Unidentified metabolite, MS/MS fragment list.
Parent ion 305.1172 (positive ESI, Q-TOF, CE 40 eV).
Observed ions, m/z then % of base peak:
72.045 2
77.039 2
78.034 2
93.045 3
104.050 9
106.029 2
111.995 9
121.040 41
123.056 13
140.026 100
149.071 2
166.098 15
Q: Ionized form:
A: [M+H]+
Q: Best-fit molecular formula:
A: C15H17ClN4O
Q: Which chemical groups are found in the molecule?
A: amide; aniline nitrogen; pyridine; aryl chloride
Q: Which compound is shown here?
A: 6-{[(1S)-1-(5-chloropyridin-2-yl)ethyl]amino}-N,N-dimethylpyridine-3-carboxamide
Q: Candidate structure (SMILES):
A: CC(Nc1ccc(C(=O)N(C)C)cn1)c1ccc(Cl)cn1
